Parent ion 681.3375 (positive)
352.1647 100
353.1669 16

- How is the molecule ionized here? [2M+Na]+
- Formula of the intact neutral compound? C18H23N3O3
- Determine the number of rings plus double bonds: 9
- Instrument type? Bruker timsTOF Pro 2
- Collision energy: 40 eV
- Collision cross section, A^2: 247.4
